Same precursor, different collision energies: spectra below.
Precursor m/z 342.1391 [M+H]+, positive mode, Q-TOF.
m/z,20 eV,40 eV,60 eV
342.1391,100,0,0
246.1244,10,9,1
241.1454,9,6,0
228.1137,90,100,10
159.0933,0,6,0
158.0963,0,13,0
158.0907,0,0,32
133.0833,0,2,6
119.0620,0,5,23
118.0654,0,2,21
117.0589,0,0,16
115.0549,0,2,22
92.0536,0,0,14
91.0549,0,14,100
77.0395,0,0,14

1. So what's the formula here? C17H19N5OS
2. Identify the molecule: N,5-dimethyl-1-[2-(propan-2-yl)phenyl]-N-(1,3-thiazol-2-yl)-1H-1,2,4-triazole-3-carboxamide
3. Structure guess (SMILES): Cc1nc(C(=O)N(C)c2nccs2)nn1-c1ccccc1C(C)C
